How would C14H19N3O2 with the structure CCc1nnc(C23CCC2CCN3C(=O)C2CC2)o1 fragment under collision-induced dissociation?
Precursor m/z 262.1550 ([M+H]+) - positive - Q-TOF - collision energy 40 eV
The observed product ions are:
data = [(96.081, 100, "C6H10N+"), (138.103, 43, "C7H12N3+"), (82.066, 31, "C5H8N+"), (69.034, 22, "C4H5O+"), (121.077, 17, "C7H9N2+"), (113.072, 5), (94.065, 5, "C6H8N+"), (194.129, 4, "C10H16N3O+"), (139.087, 3, "C7H11N2O+"), (108.081, 3, "C7H10N+"), (99.056, 3, "C4H7N2O+"), (177.102, 3, "C10H13N2O+"), (79.054, 3, "C6H7+"), (166.098, 3, "C8H12N3O+"), (80.051, 3, "C5H6N+"), (77.038, 2, "C6H5+"), (165.102, 2, "C9H13N2O+")]
